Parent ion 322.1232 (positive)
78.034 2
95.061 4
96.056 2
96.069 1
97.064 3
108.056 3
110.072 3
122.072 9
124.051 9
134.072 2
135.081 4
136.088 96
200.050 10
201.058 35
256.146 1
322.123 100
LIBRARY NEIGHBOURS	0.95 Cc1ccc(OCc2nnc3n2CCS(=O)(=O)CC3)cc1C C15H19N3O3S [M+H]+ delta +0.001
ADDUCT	[M+H]+
CANDIDATE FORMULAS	C10H14F3N7O2 (-0.6 ppm), C15H19N3O3S (+3.8 ppm), C10H23ClF2N3O2P (-7.9 ppm), C20H19NOS (-8.8 ppm), C16H20NO4P (+9.1 ppm); 53 CHNOPSFCl formulas within 10 ppm
FORMULA	C15H19N3O3S
SMILES	Cc1ccc(C)c(OCc2nnc3n2CCS(=O)(=O)CC3)c1
INSTRUMENT	Bruker timsTOF Pro 2
COLLISION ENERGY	20/40/60 eV combined
CCS	175.8
